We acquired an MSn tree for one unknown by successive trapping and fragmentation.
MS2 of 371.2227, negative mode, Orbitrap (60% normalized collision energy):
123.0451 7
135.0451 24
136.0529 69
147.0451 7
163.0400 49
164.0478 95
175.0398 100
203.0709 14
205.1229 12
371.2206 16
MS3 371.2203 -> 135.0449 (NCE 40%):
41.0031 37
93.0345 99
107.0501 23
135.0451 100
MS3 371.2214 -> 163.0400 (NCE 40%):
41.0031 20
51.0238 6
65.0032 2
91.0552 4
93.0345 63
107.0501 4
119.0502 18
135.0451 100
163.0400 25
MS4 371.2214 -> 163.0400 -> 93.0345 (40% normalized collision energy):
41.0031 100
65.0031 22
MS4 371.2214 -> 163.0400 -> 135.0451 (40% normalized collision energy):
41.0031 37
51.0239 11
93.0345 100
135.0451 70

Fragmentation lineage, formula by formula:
C23H31O4- -(C15H24O2)-> C8H7O2-
C23H31O4- -(C14H24O)-> C9H7O3- -(C3H2O2)-> C6H5O-
C23H31O4- -(C14H24O)-> C9H7O3- -(CO)-> C8H7O2-
Adduct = [M-H]-
Formula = C23H32O4
Class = Carbonyl compounds
Name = LL-Z1272.Episilon
Smiles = CC(=CCc1c(O)cc(C)c(C=O)c1O)CCC1(C)C(C)CCC(=O)C1C
